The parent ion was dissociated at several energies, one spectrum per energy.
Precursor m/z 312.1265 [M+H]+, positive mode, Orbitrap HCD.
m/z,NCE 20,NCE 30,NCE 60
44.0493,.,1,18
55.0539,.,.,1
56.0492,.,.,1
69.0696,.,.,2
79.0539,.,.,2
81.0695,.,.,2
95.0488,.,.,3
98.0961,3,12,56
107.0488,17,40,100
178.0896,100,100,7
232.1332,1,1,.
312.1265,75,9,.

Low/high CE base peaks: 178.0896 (C7H16NO2S+) / 107.0488 (C7H7O+).
{"formula": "C15H21NO4S", "smiles": "CS(=O)(=O)C1CCCN(C(=O)Cc2ccc(O)cc2)CC1"}
